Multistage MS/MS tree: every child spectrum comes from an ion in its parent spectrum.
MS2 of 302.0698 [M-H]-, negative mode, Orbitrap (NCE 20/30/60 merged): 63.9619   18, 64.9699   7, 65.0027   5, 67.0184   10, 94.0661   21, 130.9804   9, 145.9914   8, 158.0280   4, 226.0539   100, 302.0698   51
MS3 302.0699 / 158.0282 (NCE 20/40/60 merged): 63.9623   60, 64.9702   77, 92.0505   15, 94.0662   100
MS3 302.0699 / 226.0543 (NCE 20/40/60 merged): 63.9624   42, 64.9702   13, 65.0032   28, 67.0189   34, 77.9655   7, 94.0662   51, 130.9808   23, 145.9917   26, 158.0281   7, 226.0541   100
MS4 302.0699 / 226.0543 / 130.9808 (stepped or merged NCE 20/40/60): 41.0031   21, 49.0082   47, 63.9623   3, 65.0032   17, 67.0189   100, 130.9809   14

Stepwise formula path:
C12H16NO6S-, minus C6H8O4 gives C6H8NO2S-
C12H16NO6S-, minus C2H4O3 gives C10H12NO3S-, minus C6H9N gives C4H3O3S-
So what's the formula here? C12H17NO6S
Predicted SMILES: COCC1(C(=O)O)CCN(S(=O)(=O)c2ccoc2)CC1
